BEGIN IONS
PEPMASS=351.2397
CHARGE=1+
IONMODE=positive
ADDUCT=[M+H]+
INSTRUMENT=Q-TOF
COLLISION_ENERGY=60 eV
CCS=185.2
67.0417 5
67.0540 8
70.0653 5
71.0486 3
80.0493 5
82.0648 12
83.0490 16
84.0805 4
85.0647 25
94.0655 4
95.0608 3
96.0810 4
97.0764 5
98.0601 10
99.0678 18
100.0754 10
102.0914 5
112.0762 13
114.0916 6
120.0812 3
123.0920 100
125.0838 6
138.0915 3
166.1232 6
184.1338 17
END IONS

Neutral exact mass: 350.2318. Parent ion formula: C18H31N4O3+. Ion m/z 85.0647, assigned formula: C5H9O+. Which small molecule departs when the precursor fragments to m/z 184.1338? C8H13N3O. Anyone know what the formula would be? C18H30N4O3. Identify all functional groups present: urea, pyrazole. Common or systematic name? 1-[1-(1,5-dimethyl-1H-pyrazol-4-yl)ethyl]-3,3-bis[(oxolan-2-yl)methyl]urea. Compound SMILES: Cc1c(C(C)NC(=O)N(CC2CCCO2)CC2CCCO2)cnn1C.
